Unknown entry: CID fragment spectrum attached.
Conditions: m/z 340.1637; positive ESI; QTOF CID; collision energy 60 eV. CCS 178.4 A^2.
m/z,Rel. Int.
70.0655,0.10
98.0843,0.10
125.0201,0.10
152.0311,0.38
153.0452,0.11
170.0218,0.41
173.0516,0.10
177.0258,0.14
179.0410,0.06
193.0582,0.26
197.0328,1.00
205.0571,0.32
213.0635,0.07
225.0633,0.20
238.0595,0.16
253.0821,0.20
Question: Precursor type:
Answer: [M+H]+
Question: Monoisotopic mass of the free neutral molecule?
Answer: 339.1558
Question: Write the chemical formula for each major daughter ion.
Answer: 238.0595 C11H7F3N3+; 225.0633 C11H8F3N2+; 205.0571 C11H7F2N2+; 197.0328 C9H4F3N2+; 177.0258 C9H3F2N2+; 170.0218 C8H3F3N+; 152.0311 C8H4F2N+; 70.0655 C4H8N+
Question: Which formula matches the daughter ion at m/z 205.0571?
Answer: C11H7F2N2+
Question: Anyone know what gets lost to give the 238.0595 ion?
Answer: C6H14O
Question: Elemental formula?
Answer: C17H20F3N3O
Question: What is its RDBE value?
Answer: 8
Question: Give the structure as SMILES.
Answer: N#Cc1cc(N2CCN(CC3CCOC3)CC2)ccc1C(F)(F)F
